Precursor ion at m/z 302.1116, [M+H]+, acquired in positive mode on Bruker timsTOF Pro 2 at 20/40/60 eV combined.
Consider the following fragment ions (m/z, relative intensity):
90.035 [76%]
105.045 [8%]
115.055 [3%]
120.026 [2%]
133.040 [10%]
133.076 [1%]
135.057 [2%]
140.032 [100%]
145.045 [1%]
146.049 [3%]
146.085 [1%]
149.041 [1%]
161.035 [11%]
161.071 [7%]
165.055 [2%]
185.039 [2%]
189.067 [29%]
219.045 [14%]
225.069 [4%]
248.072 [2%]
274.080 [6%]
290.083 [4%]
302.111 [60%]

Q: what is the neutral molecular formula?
C13H14F3N3O2
Give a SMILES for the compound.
CCn1c(=O)[nH]c2cc(C(=O)N(C)CC(F)(F)F)ccc21
